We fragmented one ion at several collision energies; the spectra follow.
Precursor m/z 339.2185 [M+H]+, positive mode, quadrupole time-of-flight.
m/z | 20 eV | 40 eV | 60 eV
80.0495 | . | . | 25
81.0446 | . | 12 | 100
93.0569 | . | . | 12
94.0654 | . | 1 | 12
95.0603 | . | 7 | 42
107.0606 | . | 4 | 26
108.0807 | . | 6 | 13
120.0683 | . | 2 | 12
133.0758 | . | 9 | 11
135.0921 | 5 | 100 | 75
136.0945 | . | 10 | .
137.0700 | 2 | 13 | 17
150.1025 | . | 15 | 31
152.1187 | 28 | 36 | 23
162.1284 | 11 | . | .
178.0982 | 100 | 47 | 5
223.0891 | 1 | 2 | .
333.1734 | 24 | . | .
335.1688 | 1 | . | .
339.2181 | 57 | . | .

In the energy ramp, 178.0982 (C9H12N3O+) starts as the base peak and 81.0446 (C4H5N2+) ends as it.
Chemical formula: C20H26N4O
Give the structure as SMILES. CC1(CNC(=O)N2CCC(c3ccn[nH]3)CC2)Cc2ccccc2C1
